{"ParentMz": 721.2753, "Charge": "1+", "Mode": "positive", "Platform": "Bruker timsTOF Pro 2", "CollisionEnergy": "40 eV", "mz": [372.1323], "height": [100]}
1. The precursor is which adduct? [2M+Na]+
2. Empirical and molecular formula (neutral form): C20H19N3O3
